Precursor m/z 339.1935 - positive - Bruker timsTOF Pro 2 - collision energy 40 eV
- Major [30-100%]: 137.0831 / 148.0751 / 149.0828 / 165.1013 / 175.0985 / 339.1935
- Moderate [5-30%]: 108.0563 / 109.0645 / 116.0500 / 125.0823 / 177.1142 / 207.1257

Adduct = [M+H]+
Formula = C18H22N6O
Smiles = CNc1nccc(N2CC(NCc3ccc(C#N)cc3)C(OC)C2)n1
Name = rac-4-({[(3R,4S)-4-methoxy-1-[2-(methylamino)pyrimidin-4-yl]pyrrolidin-3-yl]amino}methyl)benzonitrile
